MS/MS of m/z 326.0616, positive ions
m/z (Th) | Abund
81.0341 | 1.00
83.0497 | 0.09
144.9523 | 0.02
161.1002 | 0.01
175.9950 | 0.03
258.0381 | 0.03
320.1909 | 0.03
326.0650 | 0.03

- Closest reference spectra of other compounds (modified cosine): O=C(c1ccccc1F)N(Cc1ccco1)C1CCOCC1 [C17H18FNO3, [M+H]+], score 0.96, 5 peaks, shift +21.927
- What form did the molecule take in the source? [M+H]+
- Calc. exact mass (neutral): 325.0539
- Formula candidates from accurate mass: C8H16ClN7OS2 (-0.9 ppm), C9H19F3NO2PS2 (-1.1 ppm), C15H16ClNO3S (+1.2 ppm), C8H15F3NO7P (+1.5 ppm); 39 CHNOPSFCl formulas within 5 ppm
- Formula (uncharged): C15H16ClNO3S
- Structure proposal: O=C(c1ccc(Cl)s1)N(Cc1ccco1)C1CCOCC1
- Instrument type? Orbitrap ID-X
- CE: NCE 15
